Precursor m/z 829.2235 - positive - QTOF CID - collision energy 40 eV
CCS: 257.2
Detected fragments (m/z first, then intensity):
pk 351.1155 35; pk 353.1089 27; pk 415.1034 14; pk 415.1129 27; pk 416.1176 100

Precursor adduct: [2M+H]+
What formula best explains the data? C21H22N2O3S2
